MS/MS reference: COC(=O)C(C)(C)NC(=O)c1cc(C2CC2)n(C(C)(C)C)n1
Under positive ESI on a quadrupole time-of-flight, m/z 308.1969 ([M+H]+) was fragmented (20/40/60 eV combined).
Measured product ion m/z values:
msms <- data.frame(mz = c(135.0558, 192.1138, 252.1347, 77.0389, 220.1087, 308.1976, 134.0718, 191.1186, 248.1759),
  intensity = c(1000, 579, 309, 183, 149, 43, 42, 28, 22),
  ion = c("C7H7N2O+", "C10H14N3O+", "C12H18N3O3+", NA, "C11H14N3O2+", "C16H26N3O3+", "C7H8N3+", "C11H15N2O+", "C14H22N3O+"))
Ion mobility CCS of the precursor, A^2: 178.5
